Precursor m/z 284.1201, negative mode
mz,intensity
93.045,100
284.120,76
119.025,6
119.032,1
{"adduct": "[M-H]-", "neutral_mass": "285.1277", "formula": "C16H16FN3O", "fragments": "119.025 C6H3N2O-, 93.045 C5H5N2-", "groups": "urea, benzene ring, pyridine, pyrrolidine, aryl fluoride", "smiles": "O=C(Nc1cccnc1)N1CCC(c2cccc(F)c2)C1", "instrument": "Bruker timsTOF Pro 2", "collision_energy": "20 eV", "ccs": "191.0"}
